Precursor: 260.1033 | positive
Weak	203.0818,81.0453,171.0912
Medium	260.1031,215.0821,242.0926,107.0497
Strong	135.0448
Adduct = [M+H]+
Candidate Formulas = C13H13N3O3 (+1.3 ppm), C6H19ClN5O2P (-1.8 ppm), C13H13F4N (-9.2 ppm); 21 CHNOPSFCl formulas within 10 ppm
Formula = C13H13N3O3
Fragments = 242.0926 C13H12N3O2+, 135.0448 C8H7O2+, 107.0497 C7H7O+
Smiles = O=C(Cn1cccn1)NCc1ccc(C(=O)O)cc1
Instrument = Bruker timsTOF Pro 2
Collision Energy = 20 eV
Ccs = 164.8
